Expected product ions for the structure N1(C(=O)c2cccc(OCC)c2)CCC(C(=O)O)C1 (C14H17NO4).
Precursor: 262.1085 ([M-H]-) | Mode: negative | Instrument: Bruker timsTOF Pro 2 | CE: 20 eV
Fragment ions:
mass 121.066 | h 50
mass 164.072 | h 216
mass 218.119 | h 999
mass 262.109 | h 636
